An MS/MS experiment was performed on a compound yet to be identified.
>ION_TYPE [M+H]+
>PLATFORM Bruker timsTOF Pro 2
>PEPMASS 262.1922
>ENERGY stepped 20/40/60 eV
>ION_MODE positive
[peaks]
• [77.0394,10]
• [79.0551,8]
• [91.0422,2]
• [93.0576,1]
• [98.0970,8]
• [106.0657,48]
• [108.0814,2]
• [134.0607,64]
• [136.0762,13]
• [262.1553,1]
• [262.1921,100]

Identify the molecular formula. C15H23N3O
Which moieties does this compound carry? amide, secondary amine, pyridine, piperidine
2D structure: CNCC1CCN(C(=O)c2ccc(C)nc2C)CC1
Proposed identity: {[1-(2,6-dimethylpyridine-3-carbonyl)piperidin-4-yl]methyl}(methyl)amine
